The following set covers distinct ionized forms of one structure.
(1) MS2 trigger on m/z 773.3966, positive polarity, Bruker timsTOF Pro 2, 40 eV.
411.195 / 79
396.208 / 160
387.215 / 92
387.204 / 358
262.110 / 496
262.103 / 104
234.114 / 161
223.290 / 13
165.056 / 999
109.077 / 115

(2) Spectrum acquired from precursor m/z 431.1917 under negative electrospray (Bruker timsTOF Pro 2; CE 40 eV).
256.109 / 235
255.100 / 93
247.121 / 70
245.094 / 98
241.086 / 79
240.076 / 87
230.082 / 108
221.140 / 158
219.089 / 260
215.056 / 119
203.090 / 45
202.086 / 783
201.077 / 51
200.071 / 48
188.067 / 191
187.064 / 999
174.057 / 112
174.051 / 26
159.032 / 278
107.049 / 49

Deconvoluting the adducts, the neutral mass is 386.1947 from 773.3966 as [2M+H]+; 386.1935 from 431.1917 as [M+HCOO]-.
Predicted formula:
C20H26N4O4
Fragment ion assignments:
from the [2M+H]+ precursor, 234.114 C13H16NO3+; 165.056 C9H9O3+; 109.077 C6H9N2+
Tentative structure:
COc1ccc(C(=O)N2CCCC2C(=O)NCc2cc(C)nn2C)c(OC)c1
